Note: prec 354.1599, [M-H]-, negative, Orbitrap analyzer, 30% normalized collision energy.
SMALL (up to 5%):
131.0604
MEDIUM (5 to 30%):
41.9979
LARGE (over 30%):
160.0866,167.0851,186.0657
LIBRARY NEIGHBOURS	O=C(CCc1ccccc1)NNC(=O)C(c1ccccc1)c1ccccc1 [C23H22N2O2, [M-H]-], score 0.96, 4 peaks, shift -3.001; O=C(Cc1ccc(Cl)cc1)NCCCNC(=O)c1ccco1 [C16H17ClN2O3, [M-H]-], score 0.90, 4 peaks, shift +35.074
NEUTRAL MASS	355.1685
FORMULA	C23H21N3O
SMILES	O=C(NCCc1nc2ccccc2[nH]1)C(c1ccccc1)c1ccccc1
